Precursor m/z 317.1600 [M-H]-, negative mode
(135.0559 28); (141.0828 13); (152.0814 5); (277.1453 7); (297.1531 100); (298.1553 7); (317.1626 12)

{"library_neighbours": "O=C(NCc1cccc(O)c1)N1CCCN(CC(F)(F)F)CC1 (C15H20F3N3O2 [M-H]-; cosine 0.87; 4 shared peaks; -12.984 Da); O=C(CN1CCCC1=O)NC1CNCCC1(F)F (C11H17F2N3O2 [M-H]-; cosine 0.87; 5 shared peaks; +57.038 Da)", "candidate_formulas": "C9H19FN10O2 (-1.2 ppm), C14H21F3N4O (+1.7 ppm), C13H26ClF3N2O (-4.1 ppm); 27 CHNOPSFCl formulas within 10 ppm", "formula": "C14H21F3N4O", "smiles": "Cn1nccc1CCC(=O)NC1CCCN(CC(F)(F)F)C1", "instrument": "Bruker timsTOF Pro 2", "collision_energy": "stepped 20/40/60 eV", "ccs": "174.2"}
